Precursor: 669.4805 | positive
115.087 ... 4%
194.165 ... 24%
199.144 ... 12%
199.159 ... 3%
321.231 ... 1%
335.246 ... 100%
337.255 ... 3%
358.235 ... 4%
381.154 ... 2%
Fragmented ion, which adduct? [2M+H]+
Formula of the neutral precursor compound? C18H30N4O2
What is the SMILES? O1CCC(N2CCC(N(C)Cc3cc(C(C)(C)C)[nH]n3)C2=O)CC1
Instrument: Bruker timsTOF Pro 2
Which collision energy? stepped 20/40/60 eV
Collision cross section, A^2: 253.7
